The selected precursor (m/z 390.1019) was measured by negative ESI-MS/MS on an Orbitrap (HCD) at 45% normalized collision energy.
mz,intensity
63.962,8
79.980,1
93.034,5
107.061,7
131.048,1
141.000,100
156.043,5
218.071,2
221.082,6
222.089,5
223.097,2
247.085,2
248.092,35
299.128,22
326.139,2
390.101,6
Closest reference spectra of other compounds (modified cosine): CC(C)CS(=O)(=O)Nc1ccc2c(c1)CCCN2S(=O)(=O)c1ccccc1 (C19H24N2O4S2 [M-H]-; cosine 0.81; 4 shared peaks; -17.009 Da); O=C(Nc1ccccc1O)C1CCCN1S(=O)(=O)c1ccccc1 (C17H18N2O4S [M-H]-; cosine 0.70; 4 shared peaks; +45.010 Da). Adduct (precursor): [M-H]-. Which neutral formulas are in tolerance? C14H20Cl2FN7O (+0.3 ppm), C9H17ClF3N9O3 (-0.8 ppm), C13H27Cl2N3O4S (-1.9 ppm), C20H17N5O2S (-2.9 ppm); 68 CHNOPSFCl formulas within 5 ppm. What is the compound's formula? C20H17N5O2S. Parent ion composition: C20H16N5O2S-. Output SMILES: Nc1ccc(Nc2nc3ccccc3nc2NS(=O)(=O)c2ccccc2)cc1.
